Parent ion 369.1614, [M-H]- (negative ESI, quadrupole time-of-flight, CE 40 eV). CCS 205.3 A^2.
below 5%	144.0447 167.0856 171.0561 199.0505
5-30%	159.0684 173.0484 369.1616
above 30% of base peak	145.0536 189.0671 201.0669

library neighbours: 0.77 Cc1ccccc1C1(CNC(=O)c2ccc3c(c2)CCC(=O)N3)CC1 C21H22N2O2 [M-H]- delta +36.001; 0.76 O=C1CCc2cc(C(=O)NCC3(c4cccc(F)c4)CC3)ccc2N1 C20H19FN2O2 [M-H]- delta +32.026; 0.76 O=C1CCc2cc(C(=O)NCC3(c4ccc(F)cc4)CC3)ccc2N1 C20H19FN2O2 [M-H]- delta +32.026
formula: C24H22N2O2
smiles: O=C1CCc2cc(C(=O)NCC(c3ccccc3)c3ccccc3)ccc2N1
name: N-(2,2-diphenylethyl)-2-oxo-1,2,3,4-tetrahydroquinoline-6-carboxamide
